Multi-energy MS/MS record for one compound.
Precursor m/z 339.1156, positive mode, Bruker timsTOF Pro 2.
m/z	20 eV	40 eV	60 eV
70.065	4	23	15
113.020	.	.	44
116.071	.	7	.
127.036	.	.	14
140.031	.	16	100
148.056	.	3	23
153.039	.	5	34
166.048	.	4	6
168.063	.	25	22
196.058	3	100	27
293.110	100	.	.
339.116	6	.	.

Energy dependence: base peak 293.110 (C15H15F2N2O2+) at low CE -> 140.031 (C7H4F2N+) at high CE.
Q: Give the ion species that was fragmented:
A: [M+H]+
Q: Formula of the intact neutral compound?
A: C16H16F2N2O4
Q: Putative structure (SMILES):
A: O=C(O)C1CCCN1C(=O)C1CCN(c2ccc(F)c(F)c2)C1=O
Q: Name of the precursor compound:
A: 1-[1-(3,4-difluorophenyl)-2-oxopyrrolidine-3-carbonyl]pyrrolidine-2-carboxylic acid
